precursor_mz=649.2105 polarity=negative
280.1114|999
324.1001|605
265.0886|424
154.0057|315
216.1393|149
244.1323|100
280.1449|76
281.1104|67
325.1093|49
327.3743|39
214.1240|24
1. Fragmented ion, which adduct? [2M-H]-
2. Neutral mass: 325.1081
3. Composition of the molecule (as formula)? C16H20ClNO4
4. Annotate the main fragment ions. 324.1001 C16H19ClNO4-, 280.1114 C15H19ClNO2-, 244.1323 C15H18NO2-, 216.1393 C14H18NO-, 154.0057 C7H5ClNO-
5. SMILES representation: COc1ccc(C(NC(=O)CC2CCCC2)C(=O)O)cc1Cl
6. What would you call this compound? 2-(3-chloro-4-methoxyphenyl)-2-(2-cyclopentylacetamido)acetic acid
7. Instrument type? Bruker timsTOF Pro 2
8. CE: stepped 20/40/60 eV
9. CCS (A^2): 253.8
